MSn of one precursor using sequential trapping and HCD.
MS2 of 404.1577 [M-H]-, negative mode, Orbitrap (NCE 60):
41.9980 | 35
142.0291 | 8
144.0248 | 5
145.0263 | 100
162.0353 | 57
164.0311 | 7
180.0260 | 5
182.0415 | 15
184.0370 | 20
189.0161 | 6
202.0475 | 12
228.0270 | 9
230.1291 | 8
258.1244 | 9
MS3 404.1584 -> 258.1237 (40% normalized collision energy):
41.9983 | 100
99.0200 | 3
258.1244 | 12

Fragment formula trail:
C21H21F3N3O2- -(C7H5F3)-> C14H16N3O2-
1. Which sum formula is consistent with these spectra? C21H22F3N3O2
2. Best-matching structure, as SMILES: O=C(CNC(=O)c1cccc(C(F)(F)F)c1)NC1CCN(Cc2ccccc2)C1
